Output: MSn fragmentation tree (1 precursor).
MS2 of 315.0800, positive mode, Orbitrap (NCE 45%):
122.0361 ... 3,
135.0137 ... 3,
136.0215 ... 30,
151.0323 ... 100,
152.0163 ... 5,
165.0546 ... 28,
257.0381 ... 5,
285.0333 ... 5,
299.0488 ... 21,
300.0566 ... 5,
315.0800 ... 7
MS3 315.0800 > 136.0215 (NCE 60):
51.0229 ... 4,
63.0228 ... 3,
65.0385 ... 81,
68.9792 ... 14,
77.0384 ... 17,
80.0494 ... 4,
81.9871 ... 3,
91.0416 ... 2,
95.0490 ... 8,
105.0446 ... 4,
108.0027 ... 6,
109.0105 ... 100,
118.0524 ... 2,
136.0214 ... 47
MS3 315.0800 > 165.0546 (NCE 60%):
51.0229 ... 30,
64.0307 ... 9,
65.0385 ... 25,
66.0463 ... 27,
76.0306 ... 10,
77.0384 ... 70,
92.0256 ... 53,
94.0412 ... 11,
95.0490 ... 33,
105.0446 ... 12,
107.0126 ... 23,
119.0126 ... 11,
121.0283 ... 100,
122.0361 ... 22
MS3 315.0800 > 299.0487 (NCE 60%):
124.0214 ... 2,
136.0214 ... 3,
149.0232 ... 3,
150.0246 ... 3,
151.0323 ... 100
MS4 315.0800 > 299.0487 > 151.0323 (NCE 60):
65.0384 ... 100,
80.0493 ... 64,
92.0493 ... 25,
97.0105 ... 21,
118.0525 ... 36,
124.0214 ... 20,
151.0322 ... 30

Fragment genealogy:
C16H15N2O3S+ -(C9H9NO3)-> C7H6NS+
C16H15N2O3S+ -(C7H6N2S)-> C9H9O3+
C16H15N2O3S+ -(CH4)-> C15H11N2O3S+ -(C8H4O3)-> C7H7N2S+
Precursor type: [M+H]+. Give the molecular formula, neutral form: C16H14N2O3S. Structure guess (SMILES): COc1cccc(C(=O)Nc2ccc3ncsc3c2)c1OC.
